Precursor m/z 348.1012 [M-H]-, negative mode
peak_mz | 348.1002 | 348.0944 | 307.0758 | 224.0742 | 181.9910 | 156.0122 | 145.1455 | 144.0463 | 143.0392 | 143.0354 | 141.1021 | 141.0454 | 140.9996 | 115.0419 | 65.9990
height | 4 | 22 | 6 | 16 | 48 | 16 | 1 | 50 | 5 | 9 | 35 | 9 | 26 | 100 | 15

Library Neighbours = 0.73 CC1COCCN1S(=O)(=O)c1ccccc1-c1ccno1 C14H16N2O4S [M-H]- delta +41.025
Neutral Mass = 349.1096
Formula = C16H19N3O4S
Groups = amide; sulfonamide; benzene ring; piperidine
Smiles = CNC(=O)C1CCCN(S(=O)(=O)c2ccccc2-c2ccno2)C1
Name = N-methyl-1-[2-(1,2-oxazol-5-yl)benzenesulfonyl]piperidine-3-carboxamide
Instrument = Bruker timsTOF Pro 2
Collision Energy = 40 eV
Ccs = 187.0
